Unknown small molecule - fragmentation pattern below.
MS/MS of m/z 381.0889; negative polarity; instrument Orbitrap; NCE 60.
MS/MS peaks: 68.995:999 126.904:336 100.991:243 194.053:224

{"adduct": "[M+Cl]-", "formula": "C17H19ClN4O2", "rdbe": "10", "groups": "amide; benzene ring; pyrazole; aryl chloride", "smiles": "CC(=O)N1CCC(NC(=O)CCn2cc(Cl)cn2)c2ccccc21"}
